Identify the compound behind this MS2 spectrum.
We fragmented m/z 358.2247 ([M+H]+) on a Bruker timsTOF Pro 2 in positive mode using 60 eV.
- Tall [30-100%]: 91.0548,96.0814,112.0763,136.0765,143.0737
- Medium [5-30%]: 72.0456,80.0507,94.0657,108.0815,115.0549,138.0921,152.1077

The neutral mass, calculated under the [M+H]+ assumption, is 358.2247 - 1.0073 = 357.2174 Da.
There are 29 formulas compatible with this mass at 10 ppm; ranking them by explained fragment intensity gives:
C19H27N5O2 +2.7 ppm, 92%
C16H28FN5O3 -0.5 ppm, 89%
C17H32N3O3P -2.0 ppm, 89%
C18H32ClN3O2 -2.5 ppm, 77%
C18H31NO6 +6.4 ppm, 77%
Equal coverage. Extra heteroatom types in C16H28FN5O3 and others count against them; C19H27N5O2 stands (+2.7 ppm, RDBE 9).
My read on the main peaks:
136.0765 C8H10NO+, loss of C11H18N4O
112.0763 C6H10NO+, loss of C13H18N4O
96.0814 C6H10N+, loss of C13H18N4O2
91.0548 C7H7+, loss of C12H21N5O2; benzyl/tropylium
72.0456 C3H6NO+, loss of C16H22N4O
These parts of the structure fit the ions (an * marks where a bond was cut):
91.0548 *Cc1ccccc1
72.0456 *C(=O)N(C)C
Top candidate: 2-{1-[(1-benzyl-1H-1,2,3-triazol-5-yl)methyl]-3-hydroxypiperidin-3-yl}-N,N-dimethylacetamide, C19H27N5O2, SMILES CN(C)C(=O)CC1(O)CCCN(Cc2cnnn2Cc2ccccc2)C1
WARNING: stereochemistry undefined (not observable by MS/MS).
